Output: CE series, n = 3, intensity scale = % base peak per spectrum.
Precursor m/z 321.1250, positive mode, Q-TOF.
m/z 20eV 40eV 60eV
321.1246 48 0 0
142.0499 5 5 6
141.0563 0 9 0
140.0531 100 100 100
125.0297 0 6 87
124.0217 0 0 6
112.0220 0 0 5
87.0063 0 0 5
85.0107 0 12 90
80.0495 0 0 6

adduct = [M+H]+
fragments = 140.0531 C7H10NS+; 125.0297 C6H7NS+
formula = C14H19F3N2OS
smiles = CCc1nc(C(C)NC(=O)C2(C(F)(F)F)CCCC2)cs1
